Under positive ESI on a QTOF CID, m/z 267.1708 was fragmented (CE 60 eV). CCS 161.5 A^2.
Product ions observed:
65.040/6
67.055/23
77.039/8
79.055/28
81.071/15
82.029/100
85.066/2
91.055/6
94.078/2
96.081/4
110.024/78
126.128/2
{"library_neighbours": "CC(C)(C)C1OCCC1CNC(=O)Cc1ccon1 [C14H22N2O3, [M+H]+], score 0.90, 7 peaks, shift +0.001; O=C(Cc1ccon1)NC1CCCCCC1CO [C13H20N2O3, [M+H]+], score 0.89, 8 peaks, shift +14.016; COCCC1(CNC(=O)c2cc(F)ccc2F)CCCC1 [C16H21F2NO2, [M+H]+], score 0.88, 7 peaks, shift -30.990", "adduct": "[M+H]+", "candidate_formulas": "C14H22N2O3 (+1.8 ppm), C12H27O4P (-4.4 ppm), C13H27ClO3 (-5.1 ppm), C12H19FN6 (-7.5 ppm), C14H22F4 (-8.4 ppm); 12 CHNOPSFCl formulas within 10 ppm", "formula": "C14H22N2O3", "fragments": "110.024 C5H4NO2+, 82.029 C4H4NO+, 79.055 C6H7+", "smiles": "CCCC1(COC)CCCN1C(=O)c1cc(C)no1", "name": "5-[2-(methoxymethyl)-2-propylpyrrolidine-1-carbonyl]-3-methyl-1,2-oxazole"}
